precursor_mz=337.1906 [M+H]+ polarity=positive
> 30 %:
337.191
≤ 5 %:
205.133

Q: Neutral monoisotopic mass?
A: 336.1838
Q: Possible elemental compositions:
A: C13H28N4O4S (+0.6 ppm), C21H24N2O2 (-1.4 ppm), C14H24N8S (-3.4 ppm), C8H23F3N8O3 (-3.6 ppm); 16 CHNOPSFCl formulas within 5 ppm
Q: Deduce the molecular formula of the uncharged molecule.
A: C21H24N2O2
Q: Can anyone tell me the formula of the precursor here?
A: C21H25N2O2+
Q: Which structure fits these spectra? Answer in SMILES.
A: Cc1cc(NC(=O)CCc2ccccc2)ccc1N1CCCCC1=O
Q: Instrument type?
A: Orbitrap ID-X
Q: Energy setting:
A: NCE 20%
